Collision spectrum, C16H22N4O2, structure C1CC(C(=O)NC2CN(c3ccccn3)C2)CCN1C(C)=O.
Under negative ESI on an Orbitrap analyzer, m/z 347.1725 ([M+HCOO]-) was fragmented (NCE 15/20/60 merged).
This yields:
# abundant
44.9977 301.1671
# less abundant
58.0292 93.0452 127.0869 153.1025 259.1559
# low abundance
41.9980
